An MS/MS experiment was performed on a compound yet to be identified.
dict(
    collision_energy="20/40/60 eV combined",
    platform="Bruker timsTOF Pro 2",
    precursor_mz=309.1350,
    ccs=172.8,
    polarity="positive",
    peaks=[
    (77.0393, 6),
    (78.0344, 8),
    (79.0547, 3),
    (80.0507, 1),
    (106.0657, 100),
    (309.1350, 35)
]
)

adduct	[M+H]+
formula	C17H16N4O2
smiles	c1ccncc1CCOC(=O)c1ccc(-n2cncn2)c(C)c1
